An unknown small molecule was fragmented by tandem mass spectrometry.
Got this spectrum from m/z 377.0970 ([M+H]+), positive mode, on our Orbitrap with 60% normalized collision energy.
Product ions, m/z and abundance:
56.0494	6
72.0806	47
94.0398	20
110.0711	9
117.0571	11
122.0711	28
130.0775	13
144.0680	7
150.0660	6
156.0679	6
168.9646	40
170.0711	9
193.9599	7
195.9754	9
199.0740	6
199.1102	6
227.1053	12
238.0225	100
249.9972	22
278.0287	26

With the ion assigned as [M+H]+, the free molecule has mass 377.0970 - 1.0073 = 376.0897.
The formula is C17H21BrN4O (-0.4 ppm, RDBE 9).
Annotated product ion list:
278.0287 C12H13BrN3+, loss of C5H9NO
249.9972 C10H9BrN3+, loss of C7H13NO
238.0225 C11H13BrN+, loss of C6H9N3O
168.9646 C7H6Br+, loss of C10H16N4O
122.0711 C6H8N3+, loss of C11H14BrNO
94.0398 C4H4N3+, loss of C13H18BrNO
72.0806 C4H10N+, loss of C13H12BrN3O
Compound: CCn1cc(NC(=O)C(c2ccc(Br)cc2)N2CCCC2)cn1; Formula: C17H21BrN4O
Stereo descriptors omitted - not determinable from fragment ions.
